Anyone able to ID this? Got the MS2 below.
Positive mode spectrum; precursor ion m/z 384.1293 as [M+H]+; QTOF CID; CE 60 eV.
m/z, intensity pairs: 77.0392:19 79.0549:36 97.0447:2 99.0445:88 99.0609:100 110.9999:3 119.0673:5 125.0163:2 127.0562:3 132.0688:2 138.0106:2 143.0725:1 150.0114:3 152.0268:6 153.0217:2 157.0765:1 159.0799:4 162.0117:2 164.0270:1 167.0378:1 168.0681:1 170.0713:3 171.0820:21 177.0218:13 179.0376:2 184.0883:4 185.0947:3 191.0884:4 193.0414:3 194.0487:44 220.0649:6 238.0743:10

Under [M+H]+, neutral M equals 384.1293 - 1.0073 = 383.1220 Da.
Formula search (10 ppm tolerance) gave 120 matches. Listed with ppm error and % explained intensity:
C16H19F2N5O2S -1.9 ppm, 100%
C18H20ClF2N3O2 +2.1 ppm, 100%
C17H20F2N3O3P +2.6 ppm, 100%
C17H23FN3O2PS -3.2 ppm, 100%
C18H20ClF2N3O2 and C16H19F2N5O2S tie on the fragments. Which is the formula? C18H20ClF2N3O2 (+2.1 ppm, RDBE 9).
Explained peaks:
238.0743 C11H13ClN3O+, loss of C7H8F2O
177.0218 C9H6ClN2+, loss of C9H15F2NO2
119.0673 C6H9F2+, loss of C12H12ClN3O2
99.0609 C6H8F+, loss of C12H13ClFN3O2
Suggested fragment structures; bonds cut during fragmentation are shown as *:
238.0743 *Nc1cc(-c2ccc(Cl)cc2)nn1CCO
177.0218 *c1cc(-c2ccc(Cl)cc2)nn1*
119.0673 *C1CCC(F)(F)CC1
Note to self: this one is O=C(Nc1cc(-c2ccc(Cl)cc2)nn1CCO)C1CCC(F)(F)CC1, C18H20ClF2N3O2.
